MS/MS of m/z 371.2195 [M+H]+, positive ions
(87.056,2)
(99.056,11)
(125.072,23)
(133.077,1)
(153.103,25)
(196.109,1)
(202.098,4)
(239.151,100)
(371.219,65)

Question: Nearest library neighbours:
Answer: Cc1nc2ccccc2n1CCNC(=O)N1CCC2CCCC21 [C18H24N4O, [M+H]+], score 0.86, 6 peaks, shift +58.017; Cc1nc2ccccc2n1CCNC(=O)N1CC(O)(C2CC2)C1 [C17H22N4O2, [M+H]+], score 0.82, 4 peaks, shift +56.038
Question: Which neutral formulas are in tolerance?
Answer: C19H26N6O2 (+1.3 ppm), C17H31N4O3P (-3.1 ppm), C21H32F2OS (-5.3 ppm), C19H28F6 (+7.3 ppm), C17H36Cl2N2O2 (-8.5 ppm); 51 CHNOPSFCl formulas within 10 ppm
Question: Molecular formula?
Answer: C19H26N6O2
Question: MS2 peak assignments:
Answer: 239.151 C11H19N4O2+; 153.103 C8H13N2O+; 125.072 C6H9N2O+
Question: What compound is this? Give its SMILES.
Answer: Cc1nc2ccccc2n1CCNC(=O)N1CCC(N2CCNC2=O)CC1
Question: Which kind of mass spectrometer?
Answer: Bruker timsTOF Pro 2
Question: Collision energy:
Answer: stepped 20/40/60 eV
Question: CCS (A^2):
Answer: 178.1
